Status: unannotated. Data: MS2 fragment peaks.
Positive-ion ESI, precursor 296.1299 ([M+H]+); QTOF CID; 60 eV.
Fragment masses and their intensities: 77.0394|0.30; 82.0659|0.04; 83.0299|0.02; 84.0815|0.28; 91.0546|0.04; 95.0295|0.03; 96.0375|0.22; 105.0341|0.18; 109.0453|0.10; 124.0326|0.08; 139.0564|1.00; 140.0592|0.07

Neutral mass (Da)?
295.1220
Exercise: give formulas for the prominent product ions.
139.0564 C8H8FO+; 96.0375 C6H5F+; 84.0815 C5H10N+
Give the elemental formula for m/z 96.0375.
C6H5F+
The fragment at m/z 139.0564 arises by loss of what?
C7H11NO3
Key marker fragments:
109.0453 = fluorobenzyl, 91.0546 = benzyl/tropylium
Composition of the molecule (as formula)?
C15H18FNO4
Q: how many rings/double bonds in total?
7
Assigned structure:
COc1ccc(CC(=O)N2CCC(C)(C(=O)O)C2)cc1F
Name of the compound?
1-[2-(3-fluoro-4-methoxyphenyl)acetyl]-3-methylpyrrolidine-3-carboxylic acid
